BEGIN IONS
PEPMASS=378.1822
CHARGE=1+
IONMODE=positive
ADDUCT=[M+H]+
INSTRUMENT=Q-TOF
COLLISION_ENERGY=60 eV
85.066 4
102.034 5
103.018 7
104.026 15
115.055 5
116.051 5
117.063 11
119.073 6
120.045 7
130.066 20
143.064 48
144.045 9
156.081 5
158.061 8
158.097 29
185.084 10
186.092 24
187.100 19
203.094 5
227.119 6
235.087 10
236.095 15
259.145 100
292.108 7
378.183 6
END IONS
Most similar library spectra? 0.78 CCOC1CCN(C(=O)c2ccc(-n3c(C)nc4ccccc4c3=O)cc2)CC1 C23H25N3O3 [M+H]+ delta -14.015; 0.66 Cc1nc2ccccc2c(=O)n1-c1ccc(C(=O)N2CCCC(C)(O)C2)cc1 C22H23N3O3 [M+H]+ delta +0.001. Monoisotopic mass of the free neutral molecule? 377.1739. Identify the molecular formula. C22H23N3O3. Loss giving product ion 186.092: C10H12N2O2. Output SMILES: COC1CCCN(C(=O)c2ccc(-n3c(C)nc4ccccc4c3=O)cc2)C1.
